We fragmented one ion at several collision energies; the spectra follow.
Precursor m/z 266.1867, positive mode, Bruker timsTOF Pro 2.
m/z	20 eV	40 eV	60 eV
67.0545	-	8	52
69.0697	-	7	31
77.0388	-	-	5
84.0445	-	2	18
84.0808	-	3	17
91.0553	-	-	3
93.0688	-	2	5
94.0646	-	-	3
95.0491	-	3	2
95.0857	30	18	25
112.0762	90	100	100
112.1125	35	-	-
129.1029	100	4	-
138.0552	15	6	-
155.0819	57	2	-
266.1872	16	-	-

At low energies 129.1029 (C6H13N2O+) dominates the spectrum; 112.0762 (C6H10NO+) does so at high energies.
Which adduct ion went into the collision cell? [M+H]+. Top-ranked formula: C14H23N3O2. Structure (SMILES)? NC(=O)C1CCC(NC(=O)NC2CC3CCCC32)C1.
